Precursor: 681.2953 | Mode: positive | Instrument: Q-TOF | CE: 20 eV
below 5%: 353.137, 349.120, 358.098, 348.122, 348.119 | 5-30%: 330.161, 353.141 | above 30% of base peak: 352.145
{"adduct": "[2M+Na]+", "formula": "C18H20FN3O2"}
